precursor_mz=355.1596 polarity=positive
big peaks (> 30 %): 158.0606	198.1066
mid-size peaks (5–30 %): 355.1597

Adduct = [M+H]+
Neutral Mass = 354.1514
Candidate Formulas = C19H22N4OS (+2.5 ppm), C15H30O5S2 (-3.2 ppm), C17H32Cl2OS (-7.8 ppm), C19H19FN4O2 (+8.8 ppm), C9H23F4N6O2P (-9.3 ppm); 67 CHNOPSFCl formulas within 10 ppm
Formula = C19H22N4OS
Fragments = 198.1066 C9H16N3S+, 158.0606 C10H8NO+
Smiles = Cc1nc(N2CCN(C(=O)c3c(C)[nH]c4ccccc34)CC2)sc1C
Instrument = Bruker timsTOF Pro 2
Collision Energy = 20 eV
Ccs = 186.4
